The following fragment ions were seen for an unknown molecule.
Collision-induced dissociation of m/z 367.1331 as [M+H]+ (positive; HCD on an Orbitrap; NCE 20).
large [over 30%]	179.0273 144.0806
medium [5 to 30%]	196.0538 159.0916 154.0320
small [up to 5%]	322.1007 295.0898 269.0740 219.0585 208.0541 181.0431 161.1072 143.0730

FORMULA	C18H18N6OS
GROUPS	amide; benzene ring; indole; thiophene
SMILES	Cc1sc(-n2cnnn2)c(C(=O)NCCc2c[nH]c3ccccc23)c1C
